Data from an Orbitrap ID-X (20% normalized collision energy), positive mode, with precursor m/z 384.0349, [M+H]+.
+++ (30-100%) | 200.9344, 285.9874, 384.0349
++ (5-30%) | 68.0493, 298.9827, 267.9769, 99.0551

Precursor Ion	C15H16BrFN3O3+
Formula	C15H15BrFN3O3
Groups	amide; alcohol; benzene ring; pyrrolidine; aryl fluoride; aryl bromide
Smiles	CCc1nnc(C2CC(O)CN2C(=O)c2cc(F)cc(Br)c2)o1
